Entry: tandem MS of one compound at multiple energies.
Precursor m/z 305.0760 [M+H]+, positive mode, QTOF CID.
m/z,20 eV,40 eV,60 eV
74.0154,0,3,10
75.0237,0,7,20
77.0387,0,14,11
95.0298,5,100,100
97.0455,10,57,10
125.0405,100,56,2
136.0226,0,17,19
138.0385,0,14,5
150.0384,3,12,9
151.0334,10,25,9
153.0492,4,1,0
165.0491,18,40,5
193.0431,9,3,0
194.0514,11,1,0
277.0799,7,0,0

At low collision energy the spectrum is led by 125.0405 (C7H6FO+); at high energy, 95.0298 (C6H4F+) takes over.
FORMULA	C15H13FN2O2S
SMILES	Cc1sc(NC(=O)COc2ccc(F)cc2)c(C#N)c1C
